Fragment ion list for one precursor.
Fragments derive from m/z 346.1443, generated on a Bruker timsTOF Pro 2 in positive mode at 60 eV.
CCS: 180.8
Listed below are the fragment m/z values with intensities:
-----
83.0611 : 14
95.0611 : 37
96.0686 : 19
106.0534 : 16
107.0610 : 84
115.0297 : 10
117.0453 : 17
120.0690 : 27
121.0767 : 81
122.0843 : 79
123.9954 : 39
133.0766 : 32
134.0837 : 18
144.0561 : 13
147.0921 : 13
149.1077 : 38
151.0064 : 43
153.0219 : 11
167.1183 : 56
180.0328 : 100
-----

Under [M+H]+, neutral M equals 346.1443 - 1.0073 = 345.1370 Da.
Elemental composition C17H20ClN5O (+4.0 ppm, RDBE 10), picked from 63 formulas within 10 ppm.
Peak-by-peak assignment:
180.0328 C8H7ClN3+, loss of C9H14N2O
167.1183 C9H15N2O+, loss of C8H6ClN3
151.0064 C7H4ClN2+, loss of C10H17N3O
149.1077 C9H13N2+, loss of C8H8ClN3O
123.9954 C6H3ClN+, loss of C11H18N4O
122.0843 C7H10N2+, loss of C10H11ClN3O
121.0767 C7H9N2+, loss of C10H12ClN3O
107.0610 C6H7N2+, loss of C11H14ClN3O
95.0611 C5H7N2+, loss of C12H14ClN3O
Possible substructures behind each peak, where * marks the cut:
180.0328 *CNc1nc(C)c(C#N)cc1Cl
167.1183 *C1CCCOC1c1nccn1C
151.0064 *c1nc(C)c(C#N)cc1Cl
123.9954 *c1cc(Cl)c(*)nc1C
Pretty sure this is Cc1nc(NCC2CCCOC2c2nccn2C)c(Cl)cc1C#N - formula checks out as C17H20ClN5O.
Be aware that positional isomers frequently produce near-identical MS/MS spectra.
